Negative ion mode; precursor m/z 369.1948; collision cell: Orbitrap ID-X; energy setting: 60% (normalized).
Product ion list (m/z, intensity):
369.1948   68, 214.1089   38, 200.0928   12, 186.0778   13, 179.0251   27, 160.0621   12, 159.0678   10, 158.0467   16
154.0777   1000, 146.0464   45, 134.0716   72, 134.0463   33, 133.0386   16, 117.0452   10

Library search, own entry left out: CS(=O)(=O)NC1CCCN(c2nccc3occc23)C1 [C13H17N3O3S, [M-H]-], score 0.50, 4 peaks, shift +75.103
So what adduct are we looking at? [M-H]-
Exact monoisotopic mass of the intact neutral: 370.2030
Possible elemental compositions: C10H27FN10O2S (-0.7 ppm), C18H23FN8 (-2.4 ppm), C11H28FN8O3P (+4.0 ppm); 27 CHNOPSFCl formulas within 5 ppm
Neutral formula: C18H23FN8
Fragment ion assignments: 214.1089 C11H12N5-
Structural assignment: CCc1ncnc(N(C)CC2CCN(c3ncnc4nc[nH]c34)CC2)c1F
